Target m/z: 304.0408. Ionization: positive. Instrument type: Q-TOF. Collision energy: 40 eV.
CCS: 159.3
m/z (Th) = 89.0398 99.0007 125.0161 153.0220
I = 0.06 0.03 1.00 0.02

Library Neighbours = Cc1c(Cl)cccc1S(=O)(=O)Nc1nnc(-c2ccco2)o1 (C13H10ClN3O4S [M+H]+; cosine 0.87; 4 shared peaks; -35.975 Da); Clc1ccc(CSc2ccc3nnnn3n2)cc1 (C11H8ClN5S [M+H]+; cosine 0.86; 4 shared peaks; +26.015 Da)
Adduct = [M+H]+
Candidate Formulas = C12H14ClNO4S (+1.0 ppm), C11H12ClFN3O2P (-1.5 ppm), C16H8F3NS (+1.9 ppm); 63 CHNOPSFCl formulas within 10 ppm
Formula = C12H14ClNO4S
Smiles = C(=O)(O)C1CCN(S(=O)(=O)c2cccc(Cl)c2C)C1
